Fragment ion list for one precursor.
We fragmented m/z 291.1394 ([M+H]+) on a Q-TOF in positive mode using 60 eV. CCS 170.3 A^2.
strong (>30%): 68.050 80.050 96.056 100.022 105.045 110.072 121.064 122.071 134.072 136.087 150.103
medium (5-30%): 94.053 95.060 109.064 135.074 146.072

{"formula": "C13H18N6S", "smiles": "c1c(C2CCN(c3nc(C4CC4)ns3)CC2)n[nH]c1N"}
